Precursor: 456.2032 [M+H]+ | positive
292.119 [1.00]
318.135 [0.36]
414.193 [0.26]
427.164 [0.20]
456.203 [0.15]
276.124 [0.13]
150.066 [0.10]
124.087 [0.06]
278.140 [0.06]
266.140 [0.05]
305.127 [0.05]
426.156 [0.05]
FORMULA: C26H25N5O3
FRAGMENTS: 414.193 C24H24N5O2+; 318.135 C18H16N5O+; 292.119 C16H14N5O+
RDBE: 17
GROUPS: lactam; phenol; benzene ring; pyrazole; pyrimidine
SMILES: CCOc1cc(C2CC(=O)Nc3c2c(-c2ccccc2)nn3-c2nc(C)cc(C)n2)ccc1O
INSTRUMENT: Orbitrap ID-X
COLLISION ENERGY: 45% (normalized)
